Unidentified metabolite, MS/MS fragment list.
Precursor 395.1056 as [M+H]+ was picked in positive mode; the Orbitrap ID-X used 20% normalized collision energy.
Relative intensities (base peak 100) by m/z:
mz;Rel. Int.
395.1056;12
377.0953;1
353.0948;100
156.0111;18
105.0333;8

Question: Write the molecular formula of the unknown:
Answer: C21H18N2O4S
Question: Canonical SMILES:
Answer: CC(=O)Nc1ccc(S(=O)(=O)Nc2ccc(C(=O)c3ccccc3)cc2)cc1
